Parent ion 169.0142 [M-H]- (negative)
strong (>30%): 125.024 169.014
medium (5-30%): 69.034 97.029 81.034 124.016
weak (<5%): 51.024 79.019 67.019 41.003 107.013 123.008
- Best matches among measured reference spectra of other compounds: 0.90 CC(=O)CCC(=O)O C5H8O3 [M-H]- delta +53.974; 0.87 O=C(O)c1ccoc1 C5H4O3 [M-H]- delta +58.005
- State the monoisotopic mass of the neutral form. 170.0215
- Which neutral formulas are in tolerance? C7H6O5 (-0.3 ppm), C5H8F2O2S (+1.0 ppm)
- What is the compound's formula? C7H6O5
- What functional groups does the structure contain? carboxylic acid; phenol; benzene ring
- Any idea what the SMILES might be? O=C(O)c1cc(O)c(O)c(O)c1
- Can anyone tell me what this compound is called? Gallic acid
- Which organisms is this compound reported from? Vitis vinifera, Camellia sinensis, Terminalia chebula, Rhodiola rosea and others
- Instrument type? Orbitrap ID-X
- Collision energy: NCE 20/30/60 merged
